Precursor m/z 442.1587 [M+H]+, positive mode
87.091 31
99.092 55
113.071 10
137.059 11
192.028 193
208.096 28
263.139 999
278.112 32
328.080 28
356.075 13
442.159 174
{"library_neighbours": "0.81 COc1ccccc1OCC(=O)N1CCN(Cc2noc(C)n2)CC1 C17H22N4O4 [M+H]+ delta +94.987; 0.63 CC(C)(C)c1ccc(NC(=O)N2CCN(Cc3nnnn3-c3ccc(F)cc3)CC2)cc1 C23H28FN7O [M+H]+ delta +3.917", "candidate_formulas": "C19H28F4NO2PS (-0.1 ppm), C18H19N9O5 (+1.2 ppm), C21H26F3N3S2 (-1.4 ppm), C23H24FN3O3S (-1.9 ppm), C31H20FNO (-3.3 ppm); 108 CHNOPSFCl formulas within 5 ppm", "formula": "C23H24FN3O3S", "fragments": "278.112 C14H17FN3S+; 263.139 C14H19N2O3+; 192.028 C10H7FNS+; 99.092 C5H11N2+; 87.091 C4H11N2+", "groups": "amide; methoxy; tertiary amine; benzene ring; piperazine; thiazole; aryl fluoride", "smiles": "COc1ccccc1OCC(=O)N1CCN(Cc2nc(-c3ccc(F)cc3)cs2)CC1", "instrument": "Orbitrap ID-X", "collision_energy": "NCE 30"}
